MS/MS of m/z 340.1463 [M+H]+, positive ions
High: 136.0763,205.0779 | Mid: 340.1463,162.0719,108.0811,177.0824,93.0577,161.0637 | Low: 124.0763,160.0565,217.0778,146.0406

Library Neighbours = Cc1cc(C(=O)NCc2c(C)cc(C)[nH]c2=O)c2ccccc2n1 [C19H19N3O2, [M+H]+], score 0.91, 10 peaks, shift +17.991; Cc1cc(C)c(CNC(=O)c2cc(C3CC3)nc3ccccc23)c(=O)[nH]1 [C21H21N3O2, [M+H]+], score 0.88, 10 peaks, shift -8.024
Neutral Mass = 339.1383
Formula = C19H18FN3O2
Precursor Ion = C19H19FN3O2+
Smiles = Cc1cc(C(=O)NCc2c(C)cc(C)[nH]c2=O)c2ccc(F)cc2n1
Name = N-[(4,6-dimethyl-2-oxo-1,2-dihydropyridin-3-yl)methyl]-7-fluoro-2-methylquinoline-4-carboxamide
Instrument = Bruker timsTOF Pro 2
Collision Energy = stepped 20/40/60 eV
Ccs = 183.7
